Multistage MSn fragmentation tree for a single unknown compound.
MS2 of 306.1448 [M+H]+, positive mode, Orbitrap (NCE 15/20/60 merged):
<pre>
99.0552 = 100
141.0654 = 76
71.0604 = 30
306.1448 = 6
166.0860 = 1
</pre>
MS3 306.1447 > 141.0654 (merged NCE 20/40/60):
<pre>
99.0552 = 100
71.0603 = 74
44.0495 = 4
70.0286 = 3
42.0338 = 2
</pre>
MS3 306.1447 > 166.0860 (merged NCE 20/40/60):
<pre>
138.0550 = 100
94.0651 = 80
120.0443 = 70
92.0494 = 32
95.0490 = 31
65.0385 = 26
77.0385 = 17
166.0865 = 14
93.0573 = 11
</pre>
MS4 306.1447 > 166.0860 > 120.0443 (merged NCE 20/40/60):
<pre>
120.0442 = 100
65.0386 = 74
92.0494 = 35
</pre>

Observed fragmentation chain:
C15H20N3O4+ -(C9H11NO2)-> C6H9N2O2+
C15H20N3O4+ -(C6H8N2O2)-> C9H12NO2+ -(C2H6O)-> C7H6NO+
- What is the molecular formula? C15H19N3O4
- What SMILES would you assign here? CCOC(=O)c1ccccc1NC(=O)CC1NCCNC1=O
